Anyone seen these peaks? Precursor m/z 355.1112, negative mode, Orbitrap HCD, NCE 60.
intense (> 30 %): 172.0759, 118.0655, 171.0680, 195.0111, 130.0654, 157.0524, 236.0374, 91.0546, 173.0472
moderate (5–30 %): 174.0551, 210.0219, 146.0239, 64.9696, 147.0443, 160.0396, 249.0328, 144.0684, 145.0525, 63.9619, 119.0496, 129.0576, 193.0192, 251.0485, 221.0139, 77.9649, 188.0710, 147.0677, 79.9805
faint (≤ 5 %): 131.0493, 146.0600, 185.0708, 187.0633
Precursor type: [M-H]-. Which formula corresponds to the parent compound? C19H20N2O3S. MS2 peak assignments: 236.0374 C11H10NO3S-, 172.0759 C11H10NO-, 171.0680 C11H9NO-, 157.0524 C10H7NO-, 130.0654 C9H8N-, 118.0655 C8H8N-, 91.0546 C7H7-, 64.9696 HO2S-. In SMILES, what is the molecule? Cc1noc(C)c1-c1ccc(S(=O)(=O)NCCc2ccccc2)cc1. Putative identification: 4-(3,5-DIMETHYL-1,2-OXAZOL-4-YL)-N-(2-PHENYLETHYL)BENZENE-1-SULFONAMIDE.
